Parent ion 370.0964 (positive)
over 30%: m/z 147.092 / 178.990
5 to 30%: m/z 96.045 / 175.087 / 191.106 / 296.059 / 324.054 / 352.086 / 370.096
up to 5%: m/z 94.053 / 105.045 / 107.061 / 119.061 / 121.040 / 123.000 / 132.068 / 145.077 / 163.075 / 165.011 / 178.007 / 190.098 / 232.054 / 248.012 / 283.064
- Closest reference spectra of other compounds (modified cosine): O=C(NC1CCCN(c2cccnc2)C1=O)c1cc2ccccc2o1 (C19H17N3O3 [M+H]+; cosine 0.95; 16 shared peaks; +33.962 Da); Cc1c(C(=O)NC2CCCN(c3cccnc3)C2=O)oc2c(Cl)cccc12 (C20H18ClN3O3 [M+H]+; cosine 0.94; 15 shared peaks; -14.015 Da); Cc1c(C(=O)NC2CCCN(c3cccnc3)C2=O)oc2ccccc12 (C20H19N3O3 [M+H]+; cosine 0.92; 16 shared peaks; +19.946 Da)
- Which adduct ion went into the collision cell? [M+H]+
- Elemental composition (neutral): C19H16ClN3O3
- Assigned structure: O=C(NC1CCCN(c2cccnc2)C1=O)c1cc2cc(Cl)ccc2o1
- MS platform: Bruker timsTOF Pro 2
- Energy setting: 40 eV
- CCS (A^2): 195.5
